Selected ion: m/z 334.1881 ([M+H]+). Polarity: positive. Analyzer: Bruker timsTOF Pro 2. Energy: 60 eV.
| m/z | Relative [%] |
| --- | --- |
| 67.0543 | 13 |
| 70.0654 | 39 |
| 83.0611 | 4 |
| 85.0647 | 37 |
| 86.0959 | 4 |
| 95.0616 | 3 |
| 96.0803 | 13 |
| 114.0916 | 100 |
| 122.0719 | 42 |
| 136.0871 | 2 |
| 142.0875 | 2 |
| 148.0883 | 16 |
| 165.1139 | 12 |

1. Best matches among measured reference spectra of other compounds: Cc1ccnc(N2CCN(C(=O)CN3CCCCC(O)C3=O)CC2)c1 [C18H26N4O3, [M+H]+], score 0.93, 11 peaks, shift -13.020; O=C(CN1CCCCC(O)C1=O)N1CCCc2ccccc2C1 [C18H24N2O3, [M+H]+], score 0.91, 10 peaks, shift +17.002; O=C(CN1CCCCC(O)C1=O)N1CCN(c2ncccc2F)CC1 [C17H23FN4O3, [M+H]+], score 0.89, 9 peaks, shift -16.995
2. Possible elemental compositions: C16H23N5O3 (+2.2 ppm), C14H25F2N5S (+2.9 ppm), C10H24N9O2P (+5.3 ppm), C16H26ClF2N3 (+7.5 ppm); 23 CHNOPSFCl formulas within 10 ppm
3. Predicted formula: C16H23N5O3
4. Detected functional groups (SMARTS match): amide; lactam; alcohol; piperazine
5. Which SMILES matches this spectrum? O=C(CN1CCCCC(O)C1=O)N1CCN(c2cccnn2)CC1
